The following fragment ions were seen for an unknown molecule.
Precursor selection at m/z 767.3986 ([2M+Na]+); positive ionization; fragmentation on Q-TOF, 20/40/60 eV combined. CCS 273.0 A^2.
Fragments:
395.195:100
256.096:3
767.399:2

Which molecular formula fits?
C21H28N2O4
Propose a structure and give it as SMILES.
CC(c1ccccc1)N1CC(C(=O)NC2CCCCCC2C(=O)O)CC1=O
